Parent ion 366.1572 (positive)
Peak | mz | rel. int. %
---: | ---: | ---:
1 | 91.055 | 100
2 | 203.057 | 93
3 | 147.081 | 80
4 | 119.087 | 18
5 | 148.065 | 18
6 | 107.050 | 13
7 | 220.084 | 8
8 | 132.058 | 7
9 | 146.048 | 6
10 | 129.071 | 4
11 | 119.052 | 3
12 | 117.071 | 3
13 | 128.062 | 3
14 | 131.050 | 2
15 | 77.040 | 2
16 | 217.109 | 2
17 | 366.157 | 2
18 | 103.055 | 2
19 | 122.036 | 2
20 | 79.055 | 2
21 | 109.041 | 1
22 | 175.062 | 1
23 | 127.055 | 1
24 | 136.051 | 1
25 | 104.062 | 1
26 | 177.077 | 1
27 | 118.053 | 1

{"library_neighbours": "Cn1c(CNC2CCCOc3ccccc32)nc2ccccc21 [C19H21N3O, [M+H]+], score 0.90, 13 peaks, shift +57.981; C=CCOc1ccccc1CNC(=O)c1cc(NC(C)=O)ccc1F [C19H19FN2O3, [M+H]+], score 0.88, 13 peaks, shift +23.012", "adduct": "[M+H]+", "formula": "C19H19N5O3", "diagnostic_ions": "91.055 = benzyl/tropylium; 77.040 = phenyl", "smiles": "C=CCOc1ccccc1CNC(=O)c1cnn(-c2ccc(=O)[nH]n2)c1C", "instrument": "Bruker timsTOF Pro 2", "collision_energy": "stepped 20/40/60 eV", "ccs": "193.5"}
